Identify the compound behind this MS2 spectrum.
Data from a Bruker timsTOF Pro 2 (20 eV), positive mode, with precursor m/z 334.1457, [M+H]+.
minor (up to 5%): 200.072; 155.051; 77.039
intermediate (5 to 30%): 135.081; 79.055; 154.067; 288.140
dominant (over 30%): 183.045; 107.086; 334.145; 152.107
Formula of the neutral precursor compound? C18H20FNO4. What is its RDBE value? 9. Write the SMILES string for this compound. COc1ccc(C(NC(=O)C2CC3C=CC2CC3)C(=O)O)cc1F.
